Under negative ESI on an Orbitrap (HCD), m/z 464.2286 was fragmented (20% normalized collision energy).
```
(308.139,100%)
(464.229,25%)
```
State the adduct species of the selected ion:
[M-H]-
Suggest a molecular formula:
C25H31N5O4
Going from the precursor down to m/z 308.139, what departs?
C7H12N2O2
Inferred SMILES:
O=C(NCCN1CCOCC1)Nc1ccc(C(=O)C=Cc2cccc(N3CCOCC3)n2)cc1
